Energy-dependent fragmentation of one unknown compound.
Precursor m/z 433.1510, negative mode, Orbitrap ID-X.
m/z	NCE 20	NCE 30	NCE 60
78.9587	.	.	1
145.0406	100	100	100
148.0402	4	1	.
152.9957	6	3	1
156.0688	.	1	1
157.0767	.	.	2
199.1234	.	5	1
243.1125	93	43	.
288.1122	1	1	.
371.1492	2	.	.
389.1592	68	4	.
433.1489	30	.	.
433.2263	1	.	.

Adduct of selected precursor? [M-H]-. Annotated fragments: 389.1592 C22H21N4O3-; 243.1125 C14H15N2O2-. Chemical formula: C23H22N4O5. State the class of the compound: Benzodiazines. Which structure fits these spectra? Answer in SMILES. CC1(C)NC2N(C1=O)c1ccccc1C2(O)CC(C(=O)O)n1cnc2ccccc2c1=O. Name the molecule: Tryptoquivaline Q.
